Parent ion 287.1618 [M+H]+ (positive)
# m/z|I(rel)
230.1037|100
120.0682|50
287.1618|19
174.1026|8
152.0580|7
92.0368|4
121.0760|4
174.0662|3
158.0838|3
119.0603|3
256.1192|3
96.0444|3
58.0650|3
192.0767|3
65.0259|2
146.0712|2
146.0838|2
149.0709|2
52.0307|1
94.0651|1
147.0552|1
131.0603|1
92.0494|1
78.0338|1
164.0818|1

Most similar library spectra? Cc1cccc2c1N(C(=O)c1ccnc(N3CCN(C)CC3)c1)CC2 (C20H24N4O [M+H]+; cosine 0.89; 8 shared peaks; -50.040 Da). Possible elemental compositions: C16H21F3O (+0.3 ppm), C14H18N6O (+1.1 ppm), C11H19FN6O2 (-2.9 ppm), C13H22F4O2 (-3.7 ppm); 8 CHNOPSFCl formulas within 5 ppm. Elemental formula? C14H18N6O. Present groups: amide; tertiary amine; pyridine; piperazine; pyrazole. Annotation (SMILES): CN1CCN(c2cc(C(=O)Nc3cn[nH]c3)ccn2)CC1. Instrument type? Orbitrap ID-X, MSn scans merged into one pseudo-MS2. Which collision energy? NCE 20/30/40/60 merged.
